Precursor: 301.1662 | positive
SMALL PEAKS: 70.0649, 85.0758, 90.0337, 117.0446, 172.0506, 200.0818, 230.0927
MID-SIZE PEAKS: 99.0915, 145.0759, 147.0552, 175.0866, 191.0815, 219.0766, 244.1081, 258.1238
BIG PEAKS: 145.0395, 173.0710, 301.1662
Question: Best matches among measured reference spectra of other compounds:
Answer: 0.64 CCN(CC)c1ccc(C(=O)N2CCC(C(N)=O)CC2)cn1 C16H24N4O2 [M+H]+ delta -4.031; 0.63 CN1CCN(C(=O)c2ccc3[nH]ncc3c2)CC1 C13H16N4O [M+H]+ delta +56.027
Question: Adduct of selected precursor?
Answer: [M+H]+
Question: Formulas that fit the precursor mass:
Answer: C16H20N4O2 (+1.0 ppm), C9H20N10S (-1.3 ppm), C12H25FO7 (+1.6 ppm), C13H21FN4O3 (-2.8 ppm), C14H25N2O3P (-4.5 ppm); 12 CHNOPSFCl formulas within 5 ppm
Question: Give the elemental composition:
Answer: C16H20N4O2
Question: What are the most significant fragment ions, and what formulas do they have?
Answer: 173.0710 C10H9N2O+, 145.0759 C9H9N2+, 145.0395 C8H5N2O+
Question: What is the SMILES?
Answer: CCn1c(=O)c(C(=O)N2CCN(C)CC2)nc2ccccc21
Question: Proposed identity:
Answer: 1-ETHYL-3-(4-METHYLPIPERAZINE-1-CARBONYL)-1,2-DIHYDROQUINOXALIN-2-ONE
Question: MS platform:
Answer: Orbitrap ID-X
Question: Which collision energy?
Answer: merged NCE 20/45/60
